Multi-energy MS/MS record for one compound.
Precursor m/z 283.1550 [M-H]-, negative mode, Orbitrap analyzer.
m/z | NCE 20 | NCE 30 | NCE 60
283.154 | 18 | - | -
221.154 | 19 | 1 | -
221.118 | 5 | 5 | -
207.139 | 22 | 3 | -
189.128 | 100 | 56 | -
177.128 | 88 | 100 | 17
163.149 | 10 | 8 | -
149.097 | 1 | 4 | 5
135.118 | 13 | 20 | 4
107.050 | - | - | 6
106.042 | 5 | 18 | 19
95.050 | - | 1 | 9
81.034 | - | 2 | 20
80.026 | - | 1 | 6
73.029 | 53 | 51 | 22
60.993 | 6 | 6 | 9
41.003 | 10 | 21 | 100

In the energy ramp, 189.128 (C13H17O-) starts as the base peak and 41.003 (C2HO-) ends as it.
- Anyone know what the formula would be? C15H24O5
- Compound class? Fatty acids and conjugates
- Canonical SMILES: CCCC=CC=CC(CCC(=O)OC)C(CO)C(=O)O
- Name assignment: (4E,6E)-2-(hydroxymethyl)-3-(3-methoxy-3-oxopropyl)deca-4,6-dienoic acid
